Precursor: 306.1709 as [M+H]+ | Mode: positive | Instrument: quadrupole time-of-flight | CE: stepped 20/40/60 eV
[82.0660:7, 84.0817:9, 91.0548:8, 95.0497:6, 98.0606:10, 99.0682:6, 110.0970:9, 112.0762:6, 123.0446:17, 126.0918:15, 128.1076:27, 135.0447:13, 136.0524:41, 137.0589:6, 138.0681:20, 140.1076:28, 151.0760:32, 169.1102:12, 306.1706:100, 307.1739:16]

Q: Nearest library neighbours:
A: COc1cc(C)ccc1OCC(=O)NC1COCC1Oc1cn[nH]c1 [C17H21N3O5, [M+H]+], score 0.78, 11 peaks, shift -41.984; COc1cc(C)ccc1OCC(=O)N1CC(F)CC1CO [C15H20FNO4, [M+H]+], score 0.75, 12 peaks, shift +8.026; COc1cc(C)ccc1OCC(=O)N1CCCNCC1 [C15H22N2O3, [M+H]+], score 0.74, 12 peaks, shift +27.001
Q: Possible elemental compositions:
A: C18H19N5 (-1.4 ppm), C17H23NO4 (+3.0 ppm), C7H22ClF2N9 (-6.1 ppm), C14H27NO4S (-8.0 ppm), C12H21F2N5O2 (-8.9 ppm); 18 CHNOPSFCl formulas within 10 ppm
Q: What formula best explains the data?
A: C17H23NO4
Q: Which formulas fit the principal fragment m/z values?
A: 151.0760 C9H11O2+, 140.1076 C8H14NO+, 136.0524 C8H8O2+
Q: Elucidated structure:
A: COc1cc(C)ccc1OCC(=O)N1CCOC(C2CC2)C1
